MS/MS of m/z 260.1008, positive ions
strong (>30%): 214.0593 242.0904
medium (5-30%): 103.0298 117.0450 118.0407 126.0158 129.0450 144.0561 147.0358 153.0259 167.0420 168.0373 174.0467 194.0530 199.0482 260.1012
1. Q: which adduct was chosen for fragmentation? [M+H]+
2. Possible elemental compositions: C11H12F3N3O (+1.1 ppm), C7H14N7O2P (-4.4 ppm), C8H19ClFN3OS (+5.3 ppm); 19 CHNOPSFCl formulas within 10 ppm
3. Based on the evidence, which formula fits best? C11H12F3N3O
4. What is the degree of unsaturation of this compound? 6
5. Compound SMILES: CCN(CCO)c1nc(C(F)(F)F)ccc1C#N
6. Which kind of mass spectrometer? Bruker timsTOF Pro 2
7. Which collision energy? stepped 20/40/60 eV
8. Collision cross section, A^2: 150.2
